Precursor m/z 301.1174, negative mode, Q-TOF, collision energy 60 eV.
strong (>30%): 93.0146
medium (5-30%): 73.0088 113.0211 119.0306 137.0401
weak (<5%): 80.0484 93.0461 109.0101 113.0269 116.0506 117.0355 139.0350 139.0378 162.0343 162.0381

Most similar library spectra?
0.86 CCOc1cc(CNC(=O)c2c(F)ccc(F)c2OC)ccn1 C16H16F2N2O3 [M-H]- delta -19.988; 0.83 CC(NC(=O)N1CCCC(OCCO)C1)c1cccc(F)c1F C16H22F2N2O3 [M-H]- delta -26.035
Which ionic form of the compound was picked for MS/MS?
[M-H]-
Computed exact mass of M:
302.1242
Neutral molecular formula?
C14H17F3N2O2
Major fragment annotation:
119.0306 C8H4F-, 117.0355 C5H6FO2-, 113.0211 C6H3F2-, 93.0146 C6H2F-, 73.0088 C6H-
Proposed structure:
CC(NC(=O)N1CC(F)CC1CO)c1ccc(F)cc1F
